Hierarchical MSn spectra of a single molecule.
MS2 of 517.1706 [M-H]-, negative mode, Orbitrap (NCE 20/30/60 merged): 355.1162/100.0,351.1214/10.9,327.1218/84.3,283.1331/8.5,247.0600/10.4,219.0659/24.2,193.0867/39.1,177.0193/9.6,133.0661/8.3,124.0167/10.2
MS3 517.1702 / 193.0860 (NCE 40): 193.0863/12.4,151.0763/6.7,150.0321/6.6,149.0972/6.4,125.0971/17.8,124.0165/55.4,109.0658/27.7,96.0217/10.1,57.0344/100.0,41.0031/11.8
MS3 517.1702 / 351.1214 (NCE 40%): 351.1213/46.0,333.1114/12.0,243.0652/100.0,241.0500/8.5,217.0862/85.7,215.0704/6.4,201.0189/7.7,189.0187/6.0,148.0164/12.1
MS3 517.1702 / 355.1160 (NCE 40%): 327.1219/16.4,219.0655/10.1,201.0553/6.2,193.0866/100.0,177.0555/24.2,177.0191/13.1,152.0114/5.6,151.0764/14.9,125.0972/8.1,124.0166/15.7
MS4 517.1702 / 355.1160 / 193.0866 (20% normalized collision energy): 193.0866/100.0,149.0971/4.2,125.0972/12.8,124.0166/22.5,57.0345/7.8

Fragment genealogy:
C26H29O11-, minus C15H16O8 gives C11H13O3-
C26H29O11-, minus C5H10O6 gives C21H19O5-
C26H29O11-, minus C6H10O5 gives C20H19O6-, minus C9H6O3 gives C11H13O3-
Formula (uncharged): C26H30O11. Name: Phellamurin. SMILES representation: CC(C)=CCc1c(OC2OC(CO)C(O)C(O)C2O)cc(O)c2c1OC(c1ccc(O)cc1)C(O)C2=O.
